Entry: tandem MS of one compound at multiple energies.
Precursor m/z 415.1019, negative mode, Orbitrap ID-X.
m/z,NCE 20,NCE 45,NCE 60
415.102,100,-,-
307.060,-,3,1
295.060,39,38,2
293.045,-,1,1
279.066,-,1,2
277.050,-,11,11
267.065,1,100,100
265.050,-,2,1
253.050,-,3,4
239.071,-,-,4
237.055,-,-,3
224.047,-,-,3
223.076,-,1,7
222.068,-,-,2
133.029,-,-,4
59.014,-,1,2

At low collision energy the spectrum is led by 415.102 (C21H19O9-); at high energy, 267.065 (C16H11O4-) takes over.
- How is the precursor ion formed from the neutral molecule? [M-H]-
- Fragment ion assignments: 295.060 C17H11O5-; 277.050 C17H9O4-; 267.065 C16H11O4-
- So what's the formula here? C21H20O9
- Class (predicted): Phenylpropanoids and polyketides > Isoflavonoids > Isoflavonoid C-glycosides
- NP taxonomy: Shikimates and Phenylpropanoids; Isoflavonoids
- Candidate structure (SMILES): O=c1c(-c2ccc(O)cc2)coc2c(C3OC(CO)C(O)C(O)C3O)c(O)ccc12
- Which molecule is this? Puerarin
